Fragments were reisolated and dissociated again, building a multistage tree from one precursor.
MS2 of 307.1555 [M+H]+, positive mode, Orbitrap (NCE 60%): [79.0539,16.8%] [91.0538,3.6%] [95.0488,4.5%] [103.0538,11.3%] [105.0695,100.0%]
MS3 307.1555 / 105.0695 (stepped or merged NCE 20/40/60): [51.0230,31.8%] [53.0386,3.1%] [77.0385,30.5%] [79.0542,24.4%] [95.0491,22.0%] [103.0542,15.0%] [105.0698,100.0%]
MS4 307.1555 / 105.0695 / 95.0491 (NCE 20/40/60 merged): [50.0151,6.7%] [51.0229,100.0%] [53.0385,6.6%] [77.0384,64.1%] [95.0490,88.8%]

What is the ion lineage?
C18H19N4O+, minus C10H10N4O gives C8H9+
1. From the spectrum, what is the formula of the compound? C18H18N4O
2. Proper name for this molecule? 6-benzyl-3-(phenethylamino)-1,2,4-triazin-5(4H)-one
3. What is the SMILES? O=c1nc(NCCc2ccccc2)[nH]nc1Cc1ccccc1
